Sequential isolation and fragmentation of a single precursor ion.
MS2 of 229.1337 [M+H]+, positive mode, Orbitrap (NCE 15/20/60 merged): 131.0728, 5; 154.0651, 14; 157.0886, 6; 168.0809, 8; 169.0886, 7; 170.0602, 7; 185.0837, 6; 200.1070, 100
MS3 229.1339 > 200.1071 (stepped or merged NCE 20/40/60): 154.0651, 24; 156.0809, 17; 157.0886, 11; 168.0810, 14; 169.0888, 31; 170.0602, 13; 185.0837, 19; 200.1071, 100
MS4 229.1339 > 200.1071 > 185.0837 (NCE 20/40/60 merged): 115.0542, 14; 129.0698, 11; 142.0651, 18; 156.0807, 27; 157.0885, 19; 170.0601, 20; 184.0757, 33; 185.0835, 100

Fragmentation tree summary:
C14H17N2O+ -(CH3N)-> C13H14NO+ -(CH3)-> C12H11NO+
{"formula": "C14H16N2O", "smiles": "COc1ccc2[nH]cc(C3=CCNCC3)c2c1"}
